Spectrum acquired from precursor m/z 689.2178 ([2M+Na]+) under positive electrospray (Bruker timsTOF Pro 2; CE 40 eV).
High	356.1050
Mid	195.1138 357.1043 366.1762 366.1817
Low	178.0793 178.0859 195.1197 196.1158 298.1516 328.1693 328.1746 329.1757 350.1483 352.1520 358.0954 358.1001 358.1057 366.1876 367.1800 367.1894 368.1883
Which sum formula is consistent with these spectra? C16H19N3O3S. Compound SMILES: Cc1noc(C2CC(O)CN2C(=O)c2csc3c2CCCC3)n1.
